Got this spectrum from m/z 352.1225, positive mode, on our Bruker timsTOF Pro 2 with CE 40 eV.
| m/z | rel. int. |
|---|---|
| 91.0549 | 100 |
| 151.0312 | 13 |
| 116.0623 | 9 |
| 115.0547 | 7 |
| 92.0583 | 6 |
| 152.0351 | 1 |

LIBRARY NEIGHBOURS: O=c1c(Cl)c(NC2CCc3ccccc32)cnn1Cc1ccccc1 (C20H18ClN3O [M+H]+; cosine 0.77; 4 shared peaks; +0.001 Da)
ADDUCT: [M+H]+
FORMULA: C20H18ClN3O
FRAGMENTS: 151.0312 C9H8Cl+, 116.0623 C9H8+, 115.0547 C9H7+, 91.0549 C7H7+
SMILES: O=C(Nc1ccnn1Cc1ccccc1)C1(c2cccc(Cl)c2)CC1
